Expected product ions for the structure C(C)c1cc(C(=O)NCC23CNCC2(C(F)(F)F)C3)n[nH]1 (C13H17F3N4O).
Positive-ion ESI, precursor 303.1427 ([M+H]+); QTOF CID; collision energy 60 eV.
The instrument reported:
77.040 3
80.051 7
94.066 22
95.030 5
97.046 7
104.032 6 C4H4F2N+
108.033 5 C5H4N2O+
115.036 7
116.032 5
123.056 100 C6H7N2O+
124.038 4 C4H5F3N+
127.036 3
136.038 2 C5H5F3N+
144.063 5
164.069 10 C7H9F3N+
